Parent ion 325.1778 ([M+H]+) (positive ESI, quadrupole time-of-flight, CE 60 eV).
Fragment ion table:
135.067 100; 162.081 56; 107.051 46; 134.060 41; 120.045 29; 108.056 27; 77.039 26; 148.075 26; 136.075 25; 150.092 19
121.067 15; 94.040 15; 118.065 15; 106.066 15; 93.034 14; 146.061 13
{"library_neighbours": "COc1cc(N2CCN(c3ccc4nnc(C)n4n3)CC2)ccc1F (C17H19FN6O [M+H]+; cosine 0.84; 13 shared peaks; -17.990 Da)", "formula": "C17H20N6O", "smiles": "COc1cccc(N2CCN(c3ccc4nnc(C)n4n3)CC2)c1", "name": "1-(3-methoxyphenyl)-4-{3-methyl-[1,2,4]triazolo[4,3-b]pyridazin-6-yl}piperazine"}
